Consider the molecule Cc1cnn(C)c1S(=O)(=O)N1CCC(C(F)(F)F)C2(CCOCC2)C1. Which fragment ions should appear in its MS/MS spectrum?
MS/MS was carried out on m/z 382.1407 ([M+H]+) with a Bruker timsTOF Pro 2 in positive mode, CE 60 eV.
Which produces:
large [> 30 %]: [83.0609,95.0608,111.0558,159.0228,178.0844]
medium [5–30 %]: [80.0502,81.0452,82.0658,94.0653,96.0812,97.0763,108.0812,109.0443,115.0346,127.0359,150.0531,151.0607,164.0686,176.0690,192.0998]
